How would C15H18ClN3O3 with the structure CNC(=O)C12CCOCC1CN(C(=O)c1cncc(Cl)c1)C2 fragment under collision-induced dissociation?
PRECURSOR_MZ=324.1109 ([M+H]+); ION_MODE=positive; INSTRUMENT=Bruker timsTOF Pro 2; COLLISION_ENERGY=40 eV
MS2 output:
Mass	RelativeIntensity
97.065	4
111.995	38
126.092	16
138.092	3
139.990	100
142.006	3
167.118	5
265.074	6
Collision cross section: 178.2
